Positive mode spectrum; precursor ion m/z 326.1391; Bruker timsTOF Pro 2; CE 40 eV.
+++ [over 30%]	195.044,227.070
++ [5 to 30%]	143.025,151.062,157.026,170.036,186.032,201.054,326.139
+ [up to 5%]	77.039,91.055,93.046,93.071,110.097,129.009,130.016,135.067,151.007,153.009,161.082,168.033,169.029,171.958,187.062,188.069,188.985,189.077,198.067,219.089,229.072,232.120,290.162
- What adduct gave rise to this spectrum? [M+H]+
- Precursor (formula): C14H21ClN5O2+
- Fragment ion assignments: 227.070 C9H12ClN4O+, 201.054 C7H10ClN4O+, 168.033 C7H7ClN3+, 157.026 C5H6ClN4+, 151.062 C6H7N4O+
- Formula: C14H20ClN5O2
- Calc. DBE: 7
- Resolved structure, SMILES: COC1CC(C(=O)N2CCCC2)N(c2ncnc(N)c2Cl)C1
